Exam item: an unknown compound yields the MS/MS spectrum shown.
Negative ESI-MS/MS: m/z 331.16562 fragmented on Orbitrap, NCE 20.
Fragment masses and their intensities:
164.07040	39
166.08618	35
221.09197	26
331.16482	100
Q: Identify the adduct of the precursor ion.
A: [M-H]-
Q: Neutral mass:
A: 332.1736
Q: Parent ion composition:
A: C18H23N2O4-
Q: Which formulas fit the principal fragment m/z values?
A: 221.09197 C11H13N2O3-; 166.08618 C9H12NO2-; 164.07040 C9H10NO2-
Q: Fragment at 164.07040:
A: C9H10NO2-
Q: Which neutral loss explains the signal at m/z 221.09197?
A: C7H10O
Q: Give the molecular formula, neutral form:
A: C18H24N2O4
Q: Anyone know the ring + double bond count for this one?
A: 8
Q: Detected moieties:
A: ester, amide, methoxy, benzene ring
Q: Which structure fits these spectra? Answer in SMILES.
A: COC(=O)c1ccc(NC(=O)CNC(=O)C2CCCCC2)c(C)c1
